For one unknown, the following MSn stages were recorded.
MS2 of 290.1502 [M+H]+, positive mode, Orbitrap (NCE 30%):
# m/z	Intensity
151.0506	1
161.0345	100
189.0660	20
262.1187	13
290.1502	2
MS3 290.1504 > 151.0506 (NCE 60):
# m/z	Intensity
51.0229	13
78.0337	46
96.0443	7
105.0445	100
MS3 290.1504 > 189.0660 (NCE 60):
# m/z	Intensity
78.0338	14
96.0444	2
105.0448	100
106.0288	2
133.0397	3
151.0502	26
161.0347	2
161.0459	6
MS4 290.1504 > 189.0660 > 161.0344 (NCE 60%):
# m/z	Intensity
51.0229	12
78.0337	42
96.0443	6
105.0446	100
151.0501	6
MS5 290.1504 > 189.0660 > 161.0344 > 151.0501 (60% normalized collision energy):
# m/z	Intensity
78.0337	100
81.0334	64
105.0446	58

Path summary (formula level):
C15H20N3O3+ -(C5H11NO)-> C10H9N2O2+ -(C2H4)-> C8H5N2O2+
FORMULA: C15H19N3O3
SMILES: CCOc1nc2ccc(C(=O)NCC3CCCO3)cc2[nH]1
